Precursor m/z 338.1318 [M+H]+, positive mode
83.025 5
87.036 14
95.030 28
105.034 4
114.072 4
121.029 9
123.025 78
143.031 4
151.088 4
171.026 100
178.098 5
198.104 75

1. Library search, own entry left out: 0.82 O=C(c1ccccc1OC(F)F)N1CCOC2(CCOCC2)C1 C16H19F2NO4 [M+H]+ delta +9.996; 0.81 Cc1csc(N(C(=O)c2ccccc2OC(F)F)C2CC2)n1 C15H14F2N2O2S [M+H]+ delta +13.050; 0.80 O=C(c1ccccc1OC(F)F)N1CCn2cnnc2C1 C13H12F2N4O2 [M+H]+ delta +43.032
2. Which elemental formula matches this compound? C16H17F2N3O3
3. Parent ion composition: C16H18F2N3O3+
4. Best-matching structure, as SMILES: Cc1noc(C2CCN(C(=O)c3ccccc3OC(F)F)CC2)n1
5. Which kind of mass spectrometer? Bruker timsTOF Pro 2
6. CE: 40 eV
7. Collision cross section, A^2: 175.0
